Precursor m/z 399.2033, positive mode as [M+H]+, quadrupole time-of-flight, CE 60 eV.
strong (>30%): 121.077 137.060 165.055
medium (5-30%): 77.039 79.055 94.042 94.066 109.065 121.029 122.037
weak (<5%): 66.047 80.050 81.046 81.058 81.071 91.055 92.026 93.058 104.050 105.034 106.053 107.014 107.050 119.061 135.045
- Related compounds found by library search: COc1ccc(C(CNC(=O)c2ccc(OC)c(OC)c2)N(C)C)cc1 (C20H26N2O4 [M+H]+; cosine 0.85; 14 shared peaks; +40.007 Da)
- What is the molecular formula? C21H26N4O4
- Structural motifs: amide, methoxy, benzene ring, piperazine, pyrazole
- Can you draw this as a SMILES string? COc1ccc(C(=O)N2CCN(C(=O)C3CCc4[nH]ncc4C3)CC2)cc1OC
- Putative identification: 5-[4-(3,4-dimethoxybenzoyl)piperazine-1-carbonyl]-4,5,6,7-tetrahydro-1H-indazole
